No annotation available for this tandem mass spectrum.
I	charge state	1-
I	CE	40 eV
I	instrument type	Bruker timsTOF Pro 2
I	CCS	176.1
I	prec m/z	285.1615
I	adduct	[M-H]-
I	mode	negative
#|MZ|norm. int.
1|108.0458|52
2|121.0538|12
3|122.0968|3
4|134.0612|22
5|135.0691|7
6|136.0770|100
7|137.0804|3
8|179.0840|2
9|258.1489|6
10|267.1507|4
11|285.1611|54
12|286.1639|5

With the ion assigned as [M-H]-, the free molecule has mass 285.1615 + 1.0073 = 286.1688.
Candidates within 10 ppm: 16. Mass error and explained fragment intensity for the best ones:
C14H23FN2O3 -1.7 ppm, 92%
C17H22N2O2 +2.3 ppm, 95%
C12H23ClN6 +5.3 ppm, 92%
C10H19FN8O +7.7 ppm, 95%
C14H26N2O2S -9.5 ppm, 90%
Candidate C17H22N2O2 preferred (+2.3 ppm, RDBE 8); candidates such as C10H19FN8O achieve the same coverage only with more heteroatom kinds.
Breaking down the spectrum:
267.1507 C17H19N2O-, loss of water (H2O)
258.1489 C16H20NO2-, loss of hydrogen cyanide (CHN)
136.0770 C8H10NO-, loss of C9H11NO
135.0691 C8H9NO-, loss of C9H12NO
134.0612 C8H8NO-, loss of C9H13NO
121.0538 C7H7NO-, loss of C10H14NO
108.0458 C6H6NO-, loss of C11H15NO
Bond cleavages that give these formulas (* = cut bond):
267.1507 *c1nc(CC)c(C)cc1C(=O)N1CC=CC12CCCC2
136.0770 *c1cc(C)c(CC)nc1O
135.0691 *c1cc(C)c(CC)nc1O
134.0612 *c1cc(C)c(CC)nc1O
The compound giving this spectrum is 3-{1-azaspiro[4.4]non-3-ene-1-carbonyl}-6-ethyl-5-methylpyridin-2-ol, C17H22N2O2, SMILES CCc1nc(O)c(C(=O)N2CC=CC23CCCC3)cc1C.
